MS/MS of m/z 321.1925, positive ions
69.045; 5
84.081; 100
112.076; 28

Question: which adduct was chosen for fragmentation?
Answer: [M+H]+
Question: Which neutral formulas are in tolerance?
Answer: C16H24N4O3 (+1.2 ppm), C14H26F2N4S (+1.9 ppm), C10H25N8O2P (+4.4 ppm), C15H28O7 (+5.4 ppm); 19 CHNOPSFCl formulas within 10 ppm
Question: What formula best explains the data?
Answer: C16H24N4O3
Question: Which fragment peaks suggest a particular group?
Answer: 84.081 = tetrahydropyridinium (piperidine type)
Question: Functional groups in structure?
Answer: amide; lactam; alcohol; imidazole
Question: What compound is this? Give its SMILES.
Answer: O=C(CN1CCCCC1=O)NC1CC(Cn2ccnc2)CC1O
Question: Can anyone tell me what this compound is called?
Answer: rac-N-[(1R,2R)-2-hydroxy-4-[(1H-imidazol-1-yl)methyl]cyclopentyl]-2-(2-oxopiperidin-1-yl)acetamide
Question: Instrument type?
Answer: Bruker timsTOF Pro 2
Question: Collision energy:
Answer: 60 eV
Question: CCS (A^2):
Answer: 174.6
